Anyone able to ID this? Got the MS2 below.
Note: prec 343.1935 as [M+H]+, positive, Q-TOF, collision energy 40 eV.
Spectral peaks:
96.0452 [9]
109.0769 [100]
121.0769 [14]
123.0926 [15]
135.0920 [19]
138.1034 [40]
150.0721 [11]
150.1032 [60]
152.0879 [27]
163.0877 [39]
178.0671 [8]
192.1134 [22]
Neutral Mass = 342.1856
Precursor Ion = C19H24FN4O+
Fragments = 192.1134 C10H14N3O+, 163.0877 C9H11N2O+, 152.0879 C9H11FN+, 150.0721 C9H9FN+, 135.0920 C8H11N2+
Formula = C19H23FN4O
Rdbe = 10
Groups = amide; secondary amine; benzene ring; pyrrolidine; pyrazole; aryl fluoride
Smiles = Cc1c(C2CNCC2C(=O)N2CCc3cc(F)ccc3C2)cnn1C
Name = 2-[(3R,4S)-4-(1,5-dimethyl-1H-pyrazol-4-yl)pyrrolidine-3-carbonyl]-6-fluoro-1,2,3,4-tetrahydroisoquinoline
